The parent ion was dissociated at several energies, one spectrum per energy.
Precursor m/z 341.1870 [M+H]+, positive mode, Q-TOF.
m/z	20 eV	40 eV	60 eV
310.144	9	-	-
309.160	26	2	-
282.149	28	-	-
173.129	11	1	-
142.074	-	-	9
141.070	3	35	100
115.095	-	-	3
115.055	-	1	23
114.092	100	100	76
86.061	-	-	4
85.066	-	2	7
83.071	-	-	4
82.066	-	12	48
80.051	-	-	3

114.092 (C6H12NO+) dominates at low energy and 141.070 (C11H9+) at high energy.
1. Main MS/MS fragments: 309.160 C19H21N2O2+, 282.149 C18H20NO2+, 173.129 C8H17N2O2+, 141.070 C11H9+, 114.092 C6H12NO+, 82.066 C5H8N+
2. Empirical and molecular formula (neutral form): C20H24N2O3
3. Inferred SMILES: CNC(=O)C1(COC)CCCN1C(=O)Cc1cccc2ccccc12
4. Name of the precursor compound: 2-(methoxymethyl)-N-methyl-1-[2-(naphthalen-1-yl)acetyl]pyrrolidine-2-carboxamide
